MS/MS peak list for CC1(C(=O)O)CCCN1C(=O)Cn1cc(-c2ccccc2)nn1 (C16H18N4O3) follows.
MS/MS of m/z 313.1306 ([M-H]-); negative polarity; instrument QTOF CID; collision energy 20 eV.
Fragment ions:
peak_list <- data.frame(mz = c(115.0429, 128.0505, 128.0719, 144.0571, 157.0537, 184.0519, 241.1347, 313.1309),
  intensity = c(7, 5, 35, 73, 6, 7, 54, 100))
Collision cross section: 178.5
